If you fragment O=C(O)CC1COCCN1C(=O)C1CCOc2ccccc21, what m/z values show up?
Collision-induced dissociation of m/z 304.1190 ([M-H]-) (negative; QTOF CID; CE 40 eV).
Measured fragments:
• 83.0125 — 9
• 115.0551 — 3
• 133.0655 — 49
• 144.0669 — 100
• 159.0463 — 8
